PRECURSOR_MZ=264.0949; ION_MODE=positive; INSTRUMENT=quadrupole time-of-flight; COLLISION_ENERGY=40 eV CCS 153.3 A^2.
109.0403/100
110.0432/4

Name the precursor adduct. [M+H]+. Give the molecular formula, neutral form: C13H11F2N3O. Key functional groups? amide; benzene ring; pyrazole; aryl fluoride. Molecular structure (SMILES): Cc1cc(C(=O)N2CCc3c(F)cc(F)cc32)[nH]n1.
